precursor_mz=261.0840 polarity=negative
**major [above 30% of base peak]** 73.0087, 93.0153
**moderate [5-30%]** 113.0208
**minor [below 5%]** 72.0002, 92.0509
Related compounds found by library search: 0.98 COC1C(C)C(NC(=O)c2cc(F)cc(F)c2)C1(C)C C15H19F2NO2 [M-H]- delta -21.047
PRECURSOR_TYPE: [M-H]-
Formulas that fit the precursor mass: C14H12F2N2O (-1.9 ppm), C7H9F3N8 (+4.0 ppm), C8H17ClF2N2O3 (+6.5 ppm); 22 CHNOPSFCl formulas within 10 ppm
Molecular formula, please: C14H12F2N2O
Compute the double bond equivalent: 9
Structural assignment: Cc1ccc(CNC(=O)c2ccc(F)c(F)c2)cn1
Instrument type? Bruker timsTOF Pro 2
Energy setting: 60 eV
CCS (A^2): 159.7
